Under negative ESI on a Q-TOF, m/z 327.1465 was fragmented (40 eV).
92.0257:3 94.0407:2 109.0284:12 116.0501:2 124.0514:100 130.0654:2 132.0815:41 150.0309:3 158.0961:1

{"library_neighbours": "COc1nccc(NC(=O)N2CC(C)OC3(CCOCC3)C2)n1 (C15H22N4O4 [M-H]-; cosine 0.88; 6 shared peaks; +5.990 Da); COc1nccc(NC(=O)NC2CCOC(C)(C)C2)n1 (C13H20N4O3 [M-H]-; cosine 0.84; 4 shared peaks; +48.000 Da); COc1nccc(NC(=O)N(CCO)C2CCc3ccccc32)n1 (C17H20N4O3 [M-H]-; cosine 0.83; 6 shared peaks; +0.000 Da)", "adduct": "[M-H]-", "neutral_mass": "328.1535", "candidate_formulas": "C17H20N4O3 (+0.7 ppm), C14H29FO3S2 (-1.3 ppm), C14H21FN4O4 (-2.8 ppm), C16H25ClN2O3 (-4.9 ppm), C13H26ClFN2O4 (-8.3 ppm); 45 CHNOPSFCl formulas within 10 ppm", "formula": "C17H20N4O3", "rdbe": "10", "groups": "methoxy, urea, benzene ring, morpholine, pyrimidine", "smiles": "COc1nccc(NC(=O)N2CC(C)OC(c3ccccc3)C2)n1"}
